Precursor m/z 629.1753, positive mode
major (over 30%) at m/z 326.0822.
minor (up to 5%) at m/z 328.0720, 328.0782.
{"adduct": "[2M+Na]+", "formula": "C16H17NO3S", "fragments": "326.0822 C16H17NNaO3S+", "instrument": "Bruker timsTOF Pro 2", "collision_energy": "20/40/60 eV combined", "ccs": "245.6"}
